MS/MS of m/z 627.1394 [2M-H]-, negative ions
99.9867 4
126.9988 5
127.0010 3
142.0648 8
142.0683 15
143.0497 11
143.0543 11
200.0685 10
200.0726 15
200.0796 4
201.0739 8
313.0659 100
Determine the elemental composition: C16H14N2O3S
Rings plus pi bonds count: 11
Which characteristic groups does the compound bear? amide, benzene ring, thiazole
Proposed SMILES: c1sc(=O)[nH]c1CNC(=O)COc1ccc2ccccc2c1
Instrument: Bruker timsTOF Pro 2
Which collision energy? 20/40/60 eV combined
CCS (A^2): 227.9
